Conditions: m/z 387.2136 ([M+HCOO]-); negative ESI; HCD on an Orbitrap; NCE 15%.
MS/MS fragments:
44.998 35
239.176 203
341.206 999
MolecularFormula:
C17H30N2O5
Note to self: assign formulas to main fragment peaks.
239.176 C13H23N2O2-, 44.998 CHO2-
Which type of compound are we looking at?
Oxirane carboxylic acids and derivatives
Annotated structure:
CCOC(=O)C1OC1C(=O)NC(CC(C)C)C(=O)NCCC(C)C
What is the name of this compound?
Aloxistatin
